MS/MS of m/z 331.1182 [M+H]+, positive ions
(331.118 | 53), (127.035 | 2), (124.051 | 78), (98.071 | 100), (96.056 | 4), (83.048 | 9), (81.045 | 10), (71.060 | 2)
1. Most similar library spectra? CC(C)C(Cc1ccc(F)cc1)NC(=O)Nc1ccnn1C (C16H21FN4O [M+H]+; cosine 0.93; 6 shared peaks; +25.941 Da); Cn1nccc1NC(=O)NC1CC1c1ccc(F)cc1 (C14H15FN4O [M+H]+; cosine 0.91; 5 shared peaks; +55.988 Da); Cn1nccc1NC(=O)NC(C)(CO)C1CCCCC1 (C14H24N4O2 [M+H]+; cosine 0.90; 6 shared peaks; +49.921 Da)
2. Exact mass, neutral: 330.1104
3. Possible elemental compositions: C14H14F4N4O (+1.7 ppm), C11H24ClFN4S2 (-1.7 ppm), C10H23ClN4O4S (-5.8 ppm), C9H17F3N6O2S (+7.1 ppm), C11H18F4N4OS (-8.5 ppm); 70 CHNOPSFCl formulas within 10 ppm
4. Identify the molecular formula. C14H14F4N4O
5. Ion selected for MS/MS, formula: C14H15F4N4O+
6. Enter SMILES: Cn1nccc1NC(=O)NC(C)(c1ccc(F)cc1)C(F)(F)F
7. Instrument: Bruker timsTOF Pro 2
8. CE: 20/40/60 eV combined
9. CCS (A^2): 167.0
